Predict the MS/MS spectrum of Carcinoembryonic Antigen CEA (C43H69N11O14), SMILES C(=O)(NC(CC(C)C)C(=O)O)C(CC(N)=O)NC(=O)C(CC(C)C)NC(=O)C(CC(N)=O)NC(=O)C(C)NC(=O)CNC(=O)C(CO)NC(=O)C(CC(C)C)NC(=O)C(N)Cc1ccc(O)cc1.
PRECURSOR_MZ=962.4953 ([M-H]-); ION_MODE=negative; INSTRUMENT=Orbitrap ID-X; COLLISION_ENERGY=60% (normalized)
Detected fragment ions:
#1 productMz 96.0084 | i 43
#2 productMz 98.0241 | i 100
#3 productMz 109.0400 | i 22
#4 productMz 111.0193 | i 13
#5 productMz 113.0349 | i 16
#6 productMz 129.1026 | i 19
#7 productMz 130.0866 | i 32
#8 productMz 151.0869 | i 19
#9 productMz 165.1023 | i 48
#10 productMz 166.0864 | i 19
#11 productMz 167.0816 | i 17
#12 productMz 179.0816 | i 15
#13 productMz 183.0877 | i 36
#14 productMz 186.1238 | i 25
#15 productMz 208.1081 | i 27
#16 productMz 209.0921 | i 15
#17 productMz 225.1347 | i 15
#18 productMz 226.1187 | i 24
#19 productMz 243.1452 | i 22
#20 productMz 349.1874 | i 14
